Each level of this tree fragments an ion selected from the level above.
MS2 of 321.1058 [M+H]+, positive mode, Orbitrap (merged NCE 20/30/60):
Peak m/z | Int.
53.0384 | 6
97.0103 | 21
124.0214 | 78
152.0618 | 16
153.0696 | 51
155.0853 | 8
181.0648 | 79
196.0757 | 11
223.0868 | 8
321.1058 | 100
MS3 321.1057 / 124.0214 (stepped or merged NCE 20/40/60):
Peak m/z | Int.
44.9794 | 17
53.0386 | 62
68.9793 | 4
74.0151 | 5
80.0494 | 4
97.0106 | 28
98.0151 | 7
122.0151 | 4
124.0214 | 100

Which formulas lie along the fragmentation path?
C19H17N2OS+, minus C13H11NO gives C6H6NS+
FORMULA	C19H16N2OS
SMILES	Cc1ccc(C=NNC(=O)c2ccc(-c3ccccc3)cc2)s1
